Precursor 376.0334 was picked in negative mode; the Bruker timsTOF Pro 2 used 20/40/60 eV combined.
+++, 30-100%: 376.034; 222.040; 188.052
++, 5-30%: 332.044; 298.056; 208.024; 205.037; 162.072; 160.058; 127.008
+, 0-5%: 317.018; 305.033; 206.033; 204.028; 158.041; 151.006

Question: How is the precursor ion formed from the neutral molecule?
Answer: [M-H]-
Question: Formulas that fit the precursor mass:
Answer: C12H16ClF4N3S2 (-0.9 ppm), C17H13ClFN3O2S (+1.5 ppm), C13H9FN7O4P (-8.2 ppm), C22H13Cl2NO (+8.6 ppm); 167 CHNOPSFCl formulas within 10 ppm
Question: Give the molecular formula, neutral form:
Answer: C17H13ClFN3O2S
Question: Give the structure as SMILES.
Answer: Cc1sc(=O)n(CC(=O)Nc2ccc(Cl)cn2)c1-c1ccc(F)cc1
Question: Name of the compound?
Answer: N-(5-chloropyridin-2-yl)-2-[4-(4-fluorophenyl)-5-methyl-2-oxo-2,3-dihydro-1,3-thiazol-3-yl]acetamide
